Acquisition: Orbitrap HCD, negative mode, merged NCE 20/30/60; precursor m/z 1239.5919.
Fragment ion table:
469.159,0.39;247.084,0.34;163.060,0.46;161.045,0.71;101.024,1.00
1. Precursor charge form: [M+Cl]-
2. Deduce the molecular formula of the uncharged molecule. C59H96O25
3. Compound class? Prenol lipids
4. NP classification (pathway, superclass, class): Terpenoids; Triterpenoids
5. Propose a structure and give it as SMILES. CC1OC(OC2C(CO)OC(OCC3OC(OC(=O)C45CCC(C)(C)CC4C4=CCC6C7(C)CCC(OC8OCC(O)C(O)C8OC8OC(C)C(O)C(O)C8O)C(C)(C)C7CCC6(C)C4(C)CC5)C(O)C(O)C3O)C(O)C2O)C(O)C(O)C1O
6. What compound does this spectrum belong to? Hederasaponin B
7. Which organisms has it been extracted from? Hedera helix, Eleutherococcus senticosus, Anemone flaccida and others
